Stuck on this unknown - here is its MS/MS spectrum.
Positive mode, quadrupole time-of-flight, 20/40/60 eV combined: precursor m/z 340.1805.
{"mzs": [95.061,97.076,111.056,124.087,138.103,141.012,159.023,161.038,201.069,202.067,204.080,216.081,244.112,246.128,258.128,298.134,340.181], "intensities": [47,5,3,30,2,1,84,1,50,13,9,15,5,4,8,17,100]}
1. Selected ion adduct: [M+H]+
2. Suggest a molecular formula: C15H25N5O2S
3. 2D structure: CCN(Cc1cnn(C)c1)S(=O)(=O)c1c(C)nn(C(C)C)c1C
